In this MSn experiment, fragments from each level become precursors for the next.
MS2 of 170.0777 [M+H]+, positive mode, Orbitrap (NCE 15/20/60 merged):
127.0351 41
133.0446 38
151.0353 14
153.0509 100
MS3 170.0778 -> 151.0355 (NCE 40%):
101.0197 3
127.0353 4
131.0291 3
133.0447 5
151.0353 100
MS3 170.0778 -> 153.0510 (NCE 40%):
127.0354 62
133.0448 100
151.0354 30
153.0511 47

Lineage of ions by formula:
C9H10F2N+ -(H5N)-> C9H5F2+
C9H10F2N+ -(H3N)-> C9H7F2+
formula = C9H9F2N
smiles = NC1CC1c1ccc(F)c(F)c1
